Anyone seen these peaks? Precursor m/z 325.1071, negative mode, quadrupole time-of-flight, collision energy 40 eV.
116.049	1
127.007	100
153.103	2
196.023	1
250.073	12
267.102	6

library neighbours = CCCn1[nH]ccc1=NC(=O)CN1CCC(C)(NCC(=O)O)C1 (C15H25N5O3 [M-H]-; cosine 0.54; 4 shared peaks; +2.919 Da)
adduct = [M-H]-
formula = C14H19ClN4O3
groups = carboxylic acid; amide; secondary amine; tertiary amine; pyridine; pyrrolidine; aryl chloride
smiles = CC1(NCC(=O)O)CCN(CC(=O)Nc2ccc(Cl)cn2)C1
